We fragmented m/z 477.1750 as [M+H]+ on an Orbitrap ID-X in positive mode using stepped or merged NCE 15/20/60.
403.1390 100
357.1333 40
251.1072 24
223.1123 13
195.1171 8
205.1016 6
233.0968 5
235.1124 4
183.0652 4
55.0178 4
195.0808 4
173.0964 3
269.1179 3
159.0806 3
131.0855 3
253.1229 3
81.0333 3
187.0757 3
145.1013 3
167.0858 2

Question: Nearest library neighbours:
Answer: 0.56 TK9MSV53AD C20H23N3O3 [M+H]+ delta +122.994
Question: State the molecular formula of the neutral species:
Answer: C24H28O10
Question: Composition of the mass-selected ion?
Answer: C24H29O10+
Question: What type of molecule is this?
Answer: Lipids and lipid-like molecules > Prenol lipids > Terpene lactones
Question: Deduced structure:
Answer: COC(=O)C1(O)C(OC(C)=O)CCC2C3(CC(c4ccoc4)OC3=O)C(C)=CCC21C(=O)OC
